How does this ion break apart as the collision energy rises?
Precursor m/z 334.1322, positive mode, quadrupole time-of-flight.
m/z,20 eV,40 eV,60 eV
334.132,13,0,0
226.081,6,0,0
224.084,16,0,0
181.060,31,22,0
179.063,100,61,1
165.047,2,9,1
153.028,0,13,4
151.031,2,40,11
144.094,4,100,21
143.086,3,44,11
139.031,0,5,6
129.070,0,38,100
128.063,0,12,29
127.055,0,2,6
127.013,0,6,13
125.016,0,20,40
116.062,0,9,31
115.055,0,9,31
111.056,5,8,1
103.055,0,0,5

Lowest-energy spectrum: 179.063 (C11H12Cl+) on top. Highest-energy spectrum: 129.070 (C10H9+) on top.
By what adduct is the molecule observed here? [M+H]+
Major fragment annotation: 224.084 C12H15ClNO+; 179.063 C11H12Cl+; 151.031 C9H8Cl+; 144.094 C11H12+; 143.086 C11H11+; 129.070 C10H9+; 128.063 C10H8+; 125.016 C7H6Cl+
Give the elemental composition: C17H20ClN3O2
Assigned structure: Cc1noc(CCNC(=O)C2(c3cccc(Cl)c3)CC(C)C2)n1
